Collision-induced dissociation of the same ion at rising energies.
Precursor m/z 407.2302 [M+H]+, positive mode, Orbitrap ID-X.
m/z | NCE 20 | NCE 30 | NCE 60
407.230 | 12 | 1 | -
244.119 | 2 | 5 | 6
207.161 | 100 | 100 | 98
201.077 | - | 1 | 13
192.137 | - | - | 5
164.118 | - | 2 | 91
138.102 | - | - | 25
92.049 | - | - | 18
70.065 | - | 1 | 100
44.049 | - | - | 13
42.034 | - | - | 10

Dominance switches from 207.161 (C11H19N4+) to 70.065 (C4H8N+) across the collision energy range.
FRAGMENTS	207.161 C11H19N4+; 201.077 C10H9N4O+; 164.118 C9H14N3+; 138.102 C7H12N3+; 92.049 C6H6N+; 70.065 C4H8N+; 44.049 C2H6N+; 42.034 C2H4N+
FORMULA	C21H26N8O
SMILES	CC1c2nnc(C3CCCC3)n2CCN1C(=O)Nc1ccn(Cc2ccncc2)n1
